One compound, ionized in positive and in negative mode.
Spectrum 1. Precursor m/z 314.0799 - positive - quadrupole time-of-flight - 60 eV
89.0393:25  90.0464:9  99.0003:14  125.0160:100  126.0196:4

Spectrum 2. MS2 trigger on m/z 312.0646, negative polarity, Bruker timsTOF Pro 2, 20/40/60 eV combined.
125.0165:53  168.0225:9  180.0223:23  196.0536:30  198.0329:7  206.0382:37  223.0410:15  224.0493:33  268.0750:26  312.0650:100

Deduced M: 313.0726 from 314.0799 as [M+H]+; 313.0719 from 312.0646 as [M-H]-.
- Suggest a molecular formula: C14H16ClNO5
- Assign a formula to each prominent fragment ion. from the [M+H]+ precursor, 125.0160 C7H6Cl+; 89.0393 C7H5+
- Putative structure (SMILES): O=C(O)CN(Cc1ccc(Cl)cc1)C(=O)C1COCCO1
